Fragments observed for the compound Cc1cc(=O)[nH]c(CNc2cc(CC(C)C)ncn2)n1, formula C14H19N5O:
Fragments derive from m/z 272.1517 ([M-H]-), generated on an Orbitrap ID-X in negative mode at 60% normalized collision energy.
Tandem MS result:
41.998	100	CNO-
81.045	5	C4H5N2-
82.029	2
109.040	58	C5H5N2O-
122.048	2
132.044	4
150.103	4	C8H12N3-
161.059	4
189.114	5
